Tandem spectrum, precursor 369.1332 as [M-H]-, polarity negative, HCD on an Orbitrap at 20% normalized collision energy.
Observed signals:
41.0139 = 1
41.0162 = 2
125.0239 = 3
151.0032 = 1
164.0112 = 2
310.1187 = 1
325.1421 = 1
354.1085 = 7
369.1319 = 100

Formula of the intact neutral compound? C21H22O6
Which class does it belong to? Phenylpropanoids and polyketides > Flavonoids > Flavans
Which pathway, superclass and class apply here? Shikimates and Phenylpropanoids / Isoflavonoids / Isoflavanones
Compound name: 5'-Prenylhomoeriodictyol
Structure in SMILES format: COc1cc(C2CC(=O)c3c(O)cc(O)cc3O2)cc(CC=C(C)C)c1O
Natural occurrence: Erythrina abyssinica, Erythrina mildbraedii, Erythrina berteroana
